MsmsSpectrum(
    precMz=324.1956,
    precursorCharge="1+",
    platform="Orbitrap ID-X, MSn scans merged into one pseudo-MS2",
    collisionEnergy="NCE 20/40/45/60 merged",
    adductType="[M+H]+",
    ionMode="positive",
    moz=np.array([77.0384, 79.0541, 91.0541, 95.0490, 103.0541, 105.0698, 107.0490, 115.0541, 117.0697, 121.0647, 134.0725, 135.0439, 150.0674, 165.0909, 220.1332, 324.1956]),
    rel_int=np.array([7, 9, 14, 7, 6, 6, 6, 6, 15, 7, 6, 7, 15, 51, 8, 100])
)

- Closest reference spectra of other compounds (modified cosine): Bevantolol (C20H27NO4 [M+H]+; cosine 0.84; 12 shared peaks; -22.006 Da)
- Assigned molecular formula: C21H25NO2
- Any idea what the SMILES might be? COc1cc2c(cc1OC)C1CC(c3ccccc3)CCN1CC2
